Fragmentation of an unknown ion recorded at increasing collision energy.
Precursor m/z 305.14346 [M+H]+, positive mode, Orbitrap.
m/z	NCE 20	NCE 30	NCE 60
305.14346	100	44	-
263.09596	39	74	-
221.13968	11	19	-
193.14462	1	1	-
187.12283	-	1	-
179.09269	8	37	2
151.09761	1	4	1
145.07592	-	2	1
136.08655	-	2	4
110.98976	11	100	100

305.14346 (C15H21N4OS+) rules the low-energy spectrum, and 110.98976 (C5H3OS+) rules the high-energy one.
Fragments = 263.09596 C12H15N4OS+; 221.13968 C11H17N4O+; 179.09269 C8H11N4O+; 110.98976 C5H3OS+
Formula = C15H20N4OS
Smiles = CC(C)n1cnnc1C1CCN(C(=O)c2cccs2)CC1
Name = 4-[4-(PROPAN-2-YL)-4H-1,2,4-TRIAZOL-3-YL]-1-(THIOPHENE-2-CARBONYL)PIPERIDINE
